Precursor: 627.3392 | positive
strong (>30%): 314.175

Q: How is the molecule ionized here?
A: [2M+H]+
Q: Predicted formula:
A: C19H23NO3
Q: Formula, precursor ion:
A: C38H47N2O6+
Q: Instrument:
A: Bruker timsTOF Pro 2
Q: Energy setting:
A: 20 eV
Q: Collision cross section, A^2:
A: 250.6
